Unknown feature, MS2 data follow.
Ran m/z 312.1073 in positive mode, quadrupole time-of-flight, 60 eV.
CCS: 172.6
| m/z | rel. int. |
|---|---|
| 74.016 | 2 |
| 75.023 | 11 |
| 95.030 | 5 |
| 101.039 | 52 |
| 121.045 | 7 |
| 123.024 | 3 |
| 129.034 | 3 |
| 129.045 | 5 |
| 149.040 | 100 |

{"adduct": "[M+H]+", "formula": "C15H18FNO3S", "smiles": "O=S1(=O)CCN(Cc2cc3cc(F)ccc3o2)CC1(C)C"}
